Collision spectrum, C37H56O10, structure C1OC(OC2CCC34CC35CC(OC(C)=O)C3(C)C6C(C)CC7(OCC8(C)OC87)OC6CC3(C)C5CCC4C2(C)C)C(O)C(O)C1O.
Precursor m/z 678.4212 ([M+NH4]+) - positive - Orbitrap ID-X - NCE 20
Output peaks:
451.3207 100% C30H43O3+
433.3100 44% C30H41O2+
469.3310 26% C30H45O4+
365.2841 20% C26H37O+
393.2793 17% C27H37O2+
311.2369 16% C22H31O+
95.0488 15% C6H7O+
139.0750 13% C8H11O2+
123.0800 12% C8H11O+
73.0280 11% C3H5O2+
157.0860 11% C8H13O3+
583.3597 10%
187.1479 10% C14H19+
245.1532 10% C16H21O2+
